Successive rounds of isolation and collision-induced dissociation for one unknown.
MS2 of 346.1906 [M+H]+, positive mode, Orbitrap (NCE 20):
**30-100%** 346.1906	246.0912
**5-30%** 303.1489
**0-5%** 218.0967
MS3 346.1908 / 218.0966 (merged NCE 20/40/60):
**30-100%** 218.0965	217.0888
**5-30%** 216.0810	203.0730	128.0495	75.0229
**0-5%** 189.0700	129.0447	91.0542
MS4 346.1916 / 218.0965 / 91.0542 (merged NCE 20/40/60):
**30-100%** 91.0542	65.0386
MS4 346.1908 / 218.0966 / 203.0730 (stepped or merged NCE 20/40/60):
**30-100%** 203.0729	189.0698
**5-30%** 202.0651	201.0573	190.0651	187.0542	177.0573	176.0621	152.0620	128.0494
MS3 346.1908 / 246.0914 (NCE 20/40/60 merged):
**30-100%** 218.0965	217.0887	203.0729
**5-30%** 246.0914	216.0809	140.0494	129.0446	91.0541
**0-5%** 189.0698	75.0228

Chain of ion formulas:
C22H24N3O+, minus C6H12N2O gives C16H12N+, minus C9H5N gives C7H7+
C22H24N3O+, minus C6H12N2O gives C16H12N+, minus CH3 gives C15H9N+
C22H24N3O+, minus C5H12N2 gives C17H12NO+
Identify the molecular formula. C22H23N3O. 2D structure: Cc1cccc(-c2cc(C(=O)N3CCN(C)CC3)c3ccccc3n2)c1. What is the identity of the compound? 2-(3-methylphenyl)-4-[(4-methyl-1-piperazinyl)carbonyl]quinoline.
